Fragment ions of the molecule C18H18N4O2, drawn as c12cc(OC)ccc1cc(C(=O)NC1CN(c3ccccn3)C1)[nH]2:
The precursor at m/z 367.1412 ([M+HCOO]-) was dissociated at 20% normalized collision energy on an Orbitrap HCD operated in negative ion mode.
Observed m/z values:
93.045; 5 / 189.066; 38 / 227.082; 26 / 321.135; 100
